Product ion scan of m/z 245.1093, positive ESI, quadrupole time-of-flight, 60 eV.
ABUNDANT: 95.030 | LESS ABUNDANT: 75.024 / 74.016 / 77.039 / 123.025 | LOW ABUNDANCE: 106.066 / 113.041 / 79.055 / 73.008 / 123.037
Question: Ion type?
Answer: [M+H]+
Question: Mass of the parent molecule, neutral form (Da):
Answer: 244.1012
Question: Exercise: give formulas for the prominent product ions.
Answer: 123.025 C7H4FO+; 95.030 C6H4F+; 79.055 C6H7+; 74.016 C6H2+
Question: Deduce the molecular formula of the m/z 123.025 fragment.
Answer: C7H4FO+
Question: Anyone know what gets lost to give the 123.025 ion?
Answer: C7H10N2
Question: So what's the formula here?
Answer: C14H13FN2O
Question: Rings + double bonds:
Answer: 9
Question: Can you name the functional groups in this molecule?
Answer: amide; benzene ring; pyridine; aryl fluoride
Question: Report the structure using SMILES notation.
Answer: Cc1cccnc1CNC(=O)c1cccc(F)c1
